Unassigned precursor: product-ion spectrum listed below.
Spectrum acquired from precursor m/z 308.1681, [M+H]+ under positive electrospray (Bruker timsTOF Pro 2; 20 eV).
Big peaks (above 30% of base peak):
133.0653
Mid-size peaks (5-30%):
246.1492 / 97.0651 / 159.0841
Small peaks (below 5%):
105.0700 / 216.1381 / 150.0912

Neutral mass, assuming [M+H]+: 308.1681 - 1.0073 = 307.1608 Da.
formula_candidates=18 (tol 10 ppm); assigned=C17H25NO2S; error=+0.7 ppm; rdbe=6
How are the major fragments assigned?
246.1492 C15H20NO2+, loss of C2H6S
159.0841 C8H15OS+, loss of C9H11NO
133.0653 C9H9O+, loss of C8H17NOS
105.0700 C8H9+, loss of C9H17NO2S
97.0651 C6H9O+, loss of C11H17NOS
Output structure CCSC1(CNC(=O)c2c(C)cccc2C)CCOCC1, formula C17H25NO2S.
